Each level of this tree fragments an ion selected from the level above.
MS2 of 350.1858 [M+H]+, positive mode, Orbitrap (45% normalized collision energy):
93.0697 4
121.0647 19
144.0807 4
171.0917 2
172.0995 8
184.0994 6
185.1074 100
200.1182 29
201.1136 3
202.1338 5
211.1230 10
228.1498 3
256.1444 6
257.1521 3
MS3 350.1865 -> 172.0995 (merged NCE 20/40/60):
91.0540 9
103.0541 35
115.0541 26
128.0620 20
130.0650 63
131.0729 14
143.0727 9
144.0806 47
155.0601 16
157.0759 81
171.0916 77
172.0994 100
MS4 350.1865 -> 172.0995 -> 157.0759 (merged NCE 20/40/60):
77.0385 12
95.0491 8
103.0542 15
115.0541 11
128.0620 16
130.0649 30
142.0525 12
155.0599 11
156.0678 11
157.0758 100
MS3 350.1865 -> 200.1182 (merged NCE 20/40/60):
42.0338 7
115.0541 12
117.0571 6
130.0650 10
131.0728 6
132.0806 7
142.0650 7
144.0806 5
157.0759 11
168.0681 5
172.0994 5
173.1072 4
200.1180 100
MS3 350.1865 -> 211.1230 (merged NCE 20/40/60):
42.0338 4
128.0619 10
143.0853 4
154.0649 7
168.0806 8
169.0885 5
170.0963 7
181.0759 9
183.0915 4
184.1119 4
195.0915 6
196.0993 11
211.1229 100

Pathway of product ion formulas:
C21H24N3O2+ -(C10H12NO2)-> C11H12N2+ -(CH3)-> C10H9N2+
C21H24N3O2+ -(C9H10O2)-> C12H14N3+
{"formula": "C21H23N3O2", "smiles": "C(=O)(NCCc1ccc(-c2cnn(C)c2)cc1)C(C)Oc1ccccc1", "name": "N-{2-[4-(1-methyl-1H-pyrazol-4-yl)phenyl]ethyl}-2-phenoxypropanamide"}
